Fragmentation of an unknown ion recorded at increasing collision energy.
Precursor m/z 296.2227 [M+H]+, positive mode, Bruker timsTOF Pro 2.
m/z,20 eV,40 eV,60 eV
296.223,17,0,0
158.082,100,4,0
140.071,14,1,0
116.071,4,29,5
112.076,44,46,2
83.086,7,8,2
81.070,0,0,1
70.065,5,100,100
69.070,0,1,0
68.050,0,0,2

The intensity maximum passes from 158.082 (C7H12NO3+) at low energy to 70.065 (C4H8N+) at high energy.
FRAGMENTS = 158.082 C7H12NO3+, 140.071 C7H10NO2+, 116.071 C5H10NO2+, 112.076 C6H10NO+, 70.065 C4H8N+
FORMULA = C17H29NO3
SMILES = CC(=O)N1CCCC1C(=O)OC1CCC(C(C)(C)C)CC1
NAME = 4-tert-butylcyclohexyl 1-acetylpyrrolidine-2-carboxylate
